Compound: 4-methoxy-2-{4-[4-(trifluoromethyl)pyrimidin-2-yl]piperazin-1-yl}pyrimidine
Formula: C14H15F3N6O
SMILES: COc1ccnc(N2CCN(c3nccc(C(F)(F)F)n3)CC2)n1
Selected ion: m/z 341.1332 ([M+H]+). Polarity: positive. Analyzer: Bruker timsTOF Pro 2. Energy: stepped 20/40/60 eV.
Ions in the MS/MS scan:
(83.0615, 2), (95.0614, 2), (109.0407, 5), (147.0175, 2), (152.0828, 22), (169.0457, 6), (170.0532, 4), (190.0596, 33), (216.0747, 3), (341.1351, 100)
Collision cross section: 177.0
